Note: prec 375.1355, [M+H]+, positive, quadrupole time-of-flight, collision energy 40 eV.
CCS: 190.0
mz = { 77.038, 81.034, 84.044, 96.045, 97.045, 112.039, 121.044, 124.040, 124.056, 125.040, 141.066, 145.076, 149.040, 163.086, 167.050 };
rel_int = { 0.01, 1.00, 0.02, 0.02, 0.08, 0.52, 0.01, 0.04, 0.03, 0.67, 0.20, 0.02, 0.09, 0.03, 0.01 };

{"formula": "C19H19FN2O5", "smiles": "O=C(O)CC(NC(=O)C1CC(=O)N(Cc2ccco2)C1)c1ccc(F)cc1", "name": "3-(4-fluorophenyl)-3-({1-[(furan-2-yl)methyl]-5-oxopyrrolidin-3-yl}formamido)propanoic acid"}
